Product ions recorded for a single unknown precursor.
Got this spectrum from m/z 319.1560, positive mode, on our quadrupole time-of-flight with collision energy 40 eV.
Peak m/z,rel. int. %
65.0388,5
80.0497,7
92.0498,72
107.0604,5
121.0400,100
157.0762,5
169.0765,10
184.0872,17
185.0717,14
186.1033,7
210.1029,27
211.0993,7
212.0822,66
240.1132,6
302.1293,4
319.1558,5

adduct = [M+H]+
formula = C19H18N4O
smiles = Cc1ccc(NC(=O)c2ccc(NCc3ccccn3)nc2)cc1
